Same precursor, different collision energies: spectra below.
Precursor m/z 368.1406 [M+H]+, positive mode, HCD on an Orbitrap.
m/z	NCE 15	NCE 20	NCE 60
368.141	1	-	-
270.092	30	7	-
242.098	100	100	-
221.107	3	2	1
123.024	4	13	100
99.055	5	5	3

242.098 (C15H13FNO+) is most intense at low collision energy but is overtaken by 123.024 (C7H4FO+) at high collision energy.
FRAGMENTS	270.092 C16H13FNO2+; 242.098 C15H13FNO+; 123.024 C7H4FO+
FORMULA	C20H18FN3O3
SMILES	Cc1cc(NC(=O)C(Cc2ccccc2)NC(=O)c2ccccc2F)no1
